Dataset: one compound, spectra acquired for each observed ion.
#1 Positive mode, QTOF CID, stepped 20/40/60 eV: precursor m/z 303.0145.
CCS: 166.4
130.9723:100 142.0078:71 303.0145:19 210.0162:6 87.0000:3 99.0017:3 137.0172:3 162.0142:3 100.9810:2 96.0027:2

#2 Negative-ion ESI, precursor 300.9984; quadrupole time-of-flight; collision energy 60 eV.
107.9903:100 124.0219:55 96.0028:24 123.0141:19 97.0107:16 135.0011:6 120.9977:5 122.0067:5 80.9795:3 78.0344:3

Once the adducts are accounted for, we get 302.0072 from 303.0145 as [M+H]+, 302.0057 from 300.9984 as [M-H]-.
formula: C10H11ClN4OS2
fragments: from the [M+H]+ precursor, 142.0078 C4H4N3OS+, 137.0172 C6H5N2S+, 130.9723 C5H4ClS+, 99.0017 C3H3N2S+
name: 3-[(5-chlorothiophen-2-yl)methyl]-3-methyl-1-(5-methyl-1,3,4-thiadiazol-2-yl)urea
smiles: C(=O)(Nc1nnc(C)s1)N(C)Cc1ccc(Cl)s1
